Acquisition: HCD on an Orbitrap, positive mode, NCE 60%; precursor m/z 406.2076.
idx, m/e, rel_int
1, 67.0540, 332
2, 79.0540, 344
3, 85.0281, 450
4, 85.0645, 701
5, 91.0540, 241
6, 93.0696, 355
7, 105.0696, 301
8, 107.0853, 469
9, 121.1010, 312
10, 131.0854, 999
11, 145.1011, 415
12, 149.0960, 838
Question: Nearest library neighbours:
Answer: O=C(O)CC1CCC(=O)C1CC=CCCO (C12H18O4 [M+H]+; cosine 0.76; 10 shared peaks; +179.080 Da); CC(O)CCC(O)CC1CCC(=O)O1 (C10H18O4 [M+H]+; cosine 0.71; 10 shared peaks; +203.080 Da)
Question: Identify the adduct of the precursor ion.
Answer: [M+NH4]+
Question: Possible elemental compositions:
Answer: C18H28O9 (+1.1 ppm), C19H30ClFN2OS (-3.5 ppm), C15H20N10O3 (+4.6 ppm); 48 CHNOPSFCl formulas within 5 ppm
Question: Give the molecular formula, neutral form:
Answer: C18H28O9
Question: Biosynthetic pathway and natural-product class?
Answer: Fatty acids; Fatty acyl glycosides; Fatty acyl glycosides of mono- and disaccharides
Question: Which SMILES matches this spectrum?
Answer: O=C(O)CC1CCC(=O)C1CC=CCCOC1OC(CO)C(O)C(O)C1O
Question: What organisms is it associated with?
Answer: Solanum tuberosum, Origanum vulgare, Origanum dictamnus, among others
